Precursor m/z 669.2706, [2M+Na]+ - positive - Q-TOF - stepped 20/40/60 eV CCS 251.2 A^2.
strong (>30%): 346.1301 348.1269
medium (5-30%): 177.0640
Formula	C16H22ClN3O2
Smiles	CC(c1cccc(Cl)c1)N(C)C(=O)NCC(=O)N1CCCC1
